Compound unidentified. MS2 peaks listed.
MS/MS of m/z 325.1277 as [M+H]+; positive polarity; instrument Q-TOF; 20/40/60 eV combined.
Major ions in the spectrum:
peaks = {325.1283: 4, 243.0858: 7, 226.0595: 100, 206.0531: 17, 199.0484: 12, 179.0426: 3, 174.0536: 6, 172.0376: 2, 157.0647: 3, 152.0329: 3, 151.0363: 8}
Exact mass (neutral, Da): 324.1198. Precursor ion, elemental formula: C15H16F3N4O+. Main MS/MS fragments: 243.0858 C10H10F3N4+; 226.0595 C10H7F3N3+; 174.0536 C8H7F3N+. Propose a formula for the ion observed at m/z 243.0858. C10H10F3N4+. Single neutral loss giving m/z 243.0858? C5H6O. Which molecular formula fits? C15H15F3N4O. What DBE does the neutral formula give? 9. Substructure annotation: amide, benzene ring, trifluoromethyl. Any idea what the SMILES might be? O=C(CC1CC1)NC(c1cccc(C(F)(F)F)c1)c1nnc[nH]1.
